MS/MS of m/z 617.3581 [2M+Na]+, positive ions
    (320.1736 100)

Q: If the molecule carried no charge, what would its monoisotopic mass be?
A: 297.1841
Q: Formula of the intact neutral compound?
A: C18H23N3O
Q: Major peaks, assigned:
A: 320.1736 C18H23N3NaO+
Q: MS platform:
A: Bruker timsTOF Pro 2
Q: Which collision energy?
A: 20/40/60 eV combined
Q: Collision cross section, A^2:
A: 247.6
